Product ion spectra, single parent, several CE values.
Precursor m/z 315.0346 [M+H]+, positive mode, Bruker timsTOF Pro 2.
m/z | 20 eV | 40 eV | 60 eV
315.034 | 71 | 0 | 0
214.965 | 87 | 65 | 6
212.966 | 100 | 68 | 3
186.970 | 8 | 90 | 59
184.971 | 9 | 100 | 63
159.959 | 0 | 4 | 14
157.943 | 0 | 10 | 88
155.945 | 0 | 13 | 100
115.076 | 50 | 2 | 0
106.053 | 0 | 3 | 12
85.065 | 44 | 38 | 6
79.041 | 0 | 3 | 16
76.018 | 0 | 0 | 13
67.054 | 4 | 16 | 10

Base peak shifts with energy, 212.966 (C7H6BrN2O+) first, then 155.945 (C5H3BrN+) at the top of the ramp.
Fragments	212.966 C7H6BrN2O+, 184.971 C6H6BrN2+, 155.945 C5H3BrN+, 115.076 C6H11O2+, 106.053 C6H6N2+, 85.065 C5H9O+, 79.041 C5H5N+, 76.018 C5H2N+
Formula	C12H15BrN2O3
Smiles	O=C(COCC1CCCO1)Nc1ccc(Br)cn1
Name	N-(5-bromopyridin-2-yl)-2-[(oxolan-2-yl)methoxy]acetamide
